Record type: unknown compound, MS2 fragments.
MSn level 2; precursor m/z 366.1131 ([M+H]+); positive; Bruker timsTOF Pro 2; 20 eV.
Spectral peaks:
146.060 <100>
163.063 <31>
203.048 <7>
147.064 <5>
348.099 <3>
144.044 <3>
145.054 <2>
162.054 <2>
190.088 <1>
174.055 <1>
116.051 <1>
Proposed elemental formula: C16H19N3O5S. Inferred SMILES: COCn1nc(C)c(S(=O)(=O)N2CCc3cccc(C(=O)O)c32)c1C.
